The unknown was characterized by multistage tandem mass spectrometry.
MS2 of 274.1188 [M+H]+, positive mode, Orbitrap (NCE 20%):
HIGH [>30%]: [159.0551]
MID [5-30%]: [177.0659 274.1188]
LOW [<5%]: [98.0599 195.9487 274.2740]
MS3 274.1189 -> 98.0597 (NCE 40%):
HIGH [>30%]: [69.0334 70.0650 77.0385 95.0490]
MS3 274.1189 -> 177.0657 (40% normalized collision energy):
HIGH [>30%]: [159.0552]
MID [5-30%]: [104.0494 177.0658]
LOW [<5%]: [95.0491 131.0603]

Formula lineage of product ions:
C14H16N3O3+ -(C9H8N2O2)-> C5H8NO+
Top-ranked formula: C14H15N3O3. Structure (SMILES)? Cn1nc(C(=O)N2CCC(C(=O)O)C2)c2ccccc21.
